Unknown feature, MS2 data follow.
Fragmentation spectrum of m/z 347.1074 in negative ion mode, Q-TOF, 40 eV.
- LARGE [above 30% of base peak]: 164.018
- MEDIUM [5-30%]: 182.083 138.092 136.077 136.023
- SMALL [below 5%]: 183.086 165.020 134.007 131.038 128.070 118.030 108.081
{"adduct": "[M-H]-", "formula": "C17H20N2O4S", "groups": "carboxylic acid, amide, lactam, thioether, benzene ring, piperidine", "smiles": "O=C(O)C1CCCCN1C(=O)CCN1C(=O)CSc2ccccc21"}
